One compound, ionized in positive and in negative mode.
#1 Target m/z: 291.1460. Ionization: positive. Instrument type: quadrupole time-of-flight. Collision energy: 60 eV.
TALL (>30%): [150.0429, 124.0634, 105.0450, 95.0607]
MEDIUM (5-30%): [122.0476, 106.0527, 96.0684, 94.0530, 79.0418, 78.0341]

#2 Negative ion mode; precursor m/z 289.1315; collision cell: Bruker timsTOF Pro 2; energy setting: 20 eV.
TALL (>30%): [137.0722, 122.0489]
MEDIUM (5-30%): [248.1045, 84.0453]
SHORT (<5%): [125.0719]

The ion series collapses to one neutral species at 290.1387 from 291.1460 as [M+H]+, 290.1388 from 289.1315 as [M-H]-.
- From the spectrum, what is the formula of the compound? C14H18N4O3
- Annotate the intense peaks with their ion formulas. from the [M-H]- precursor, 137.0722 C7H9N2O-; 122.0489 C6H6N2O-; 84.0453 C4H6NO-
- Annotated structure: O=C(Nc1cc(C)cnc1OC)Nc1c(C)noc1CC
